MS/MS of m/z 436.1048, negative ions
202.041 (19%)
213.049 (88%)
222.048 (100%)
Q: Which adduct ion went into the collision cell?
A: [M-H]-
Q: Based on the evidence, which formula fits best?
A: C22H17F2N5OS
Q: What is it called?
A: Isavuconazole
Q: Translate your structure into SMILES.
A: CC(c1nc(-c2ccc(C#N)cc2)cs1)C(O)(Cn1cncn1)c1cc(F)ccc1F
Q: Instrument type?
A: Orbitrap ID-X
Q: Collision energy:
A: 30% (normalized)
